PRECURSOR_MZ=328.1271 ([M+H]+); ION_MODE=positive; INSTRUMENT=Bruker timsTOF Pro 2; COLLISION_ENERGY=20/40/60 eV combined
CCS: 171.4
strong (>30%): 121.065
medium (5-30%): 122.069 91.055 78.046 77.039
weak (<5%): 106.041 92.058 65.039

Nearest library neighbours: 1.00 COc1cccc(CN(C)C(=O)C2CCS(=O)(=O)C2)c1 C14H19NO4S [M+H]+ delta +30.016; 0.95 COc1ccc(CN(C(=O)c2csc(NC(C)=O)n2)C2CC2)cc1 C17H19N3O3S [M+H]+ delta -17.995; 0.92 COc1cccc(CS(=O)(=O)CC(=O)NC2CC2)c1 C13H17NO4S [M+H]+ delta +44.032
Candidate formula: C15H16F3N3O2
Enter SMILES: COc1cccc(CN(C)C(=O)c2[nH]nc(C(F)(F)F)c2C)c1
